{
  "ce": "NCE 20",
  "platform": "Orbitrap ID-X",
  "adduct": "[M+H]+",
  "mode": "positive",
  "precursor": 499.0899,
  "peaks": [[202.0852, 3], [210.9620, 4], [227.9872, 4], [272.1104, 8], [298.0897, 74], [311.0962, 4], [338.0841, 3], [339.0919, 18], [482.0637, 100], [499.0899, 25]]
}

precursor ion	C25H24ClN2O3S2+
neutral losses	H3N (ammonia) to 482.0637
formula	C25H23ClN2O3S2
rdbe	15
class	Oxazinanes / Morpholines
smiles	O=C1NC(c2ccc(N3CCOCC3)cc2)(c2ccsc2)CC(O)=C1Sc1ccccc1Cl
name	GNE-140
